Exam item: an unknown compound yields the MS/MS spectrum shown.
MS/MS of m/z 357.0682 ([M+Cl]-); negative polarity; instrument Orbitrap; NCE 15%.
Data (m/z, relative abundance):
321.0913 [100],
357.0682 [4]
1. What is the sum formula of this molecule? C15H18N2O4S
2. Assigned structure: c1cc(NC(=O)CCC)ccc1S(=O)(=O)NCc1ccco1
